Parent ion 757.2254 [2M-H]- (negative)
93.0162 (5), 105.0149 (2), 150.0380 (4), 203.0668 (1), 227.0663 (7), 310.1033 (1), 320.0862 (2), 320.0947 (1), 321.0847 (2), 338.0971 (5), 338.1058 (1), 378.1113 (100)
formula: C18H19F2N3O2S
fragments: 338.0971 C18H16N3O2S-; 93.0162 C3H3F2O-
smiles: c1cccc(Cn2nc(C)c3cc(C(=O)NCCC(O)C(F)F)sc32)c1
instrument: Bruker timsTOF Pro 2
collision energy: stepped 20/40/60 eV
ccs: 255.2
